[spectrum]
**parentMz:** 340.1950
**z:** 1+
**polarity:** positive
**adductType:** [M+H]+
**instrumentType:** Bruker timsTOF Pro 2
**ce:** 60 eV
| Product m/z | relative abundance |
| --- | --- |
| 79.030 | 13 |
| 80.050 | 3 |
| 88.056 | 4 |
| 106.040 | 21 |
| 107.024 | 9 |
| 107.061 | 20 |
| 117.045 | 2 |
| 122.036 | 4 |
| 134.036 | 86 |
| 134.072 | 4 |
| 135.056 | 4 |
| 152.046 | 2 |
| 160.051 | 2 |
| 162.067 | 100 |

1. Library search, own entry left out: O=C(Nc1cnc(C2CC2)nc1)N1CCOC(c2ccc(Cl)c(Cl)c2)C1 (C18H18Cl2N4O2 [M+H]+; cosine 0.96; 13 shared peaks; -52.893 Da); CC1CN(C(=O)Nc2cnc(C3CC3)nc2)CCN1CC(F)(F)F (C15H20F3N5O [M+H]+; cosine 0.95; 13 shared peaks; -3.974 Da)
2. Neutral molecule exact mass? 339.1871
3. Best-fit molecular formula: C16H23F2N5O
4. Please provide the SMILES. CCC1CN(C(=O)Nc2cnc(C3CC3)nc2)CCN1CC(F)F
